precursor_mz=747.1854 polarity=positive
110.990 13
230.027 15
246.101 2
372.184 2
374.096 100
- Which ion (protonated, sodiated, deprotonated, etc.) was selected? [2M+H]+
- What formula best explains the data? C21H15N3O2S
- What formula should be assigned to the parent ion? C42H31N6O4S2+
- Total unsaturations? 16
- Structural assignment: O=C(Nc1cnc2ccccc2c1)c1cccc(NC(=O)c2cccs2)c1
- Instrument: Bruker timsTOF Pro 2
- Energy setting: 60 eV
- CCS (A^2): 274.1
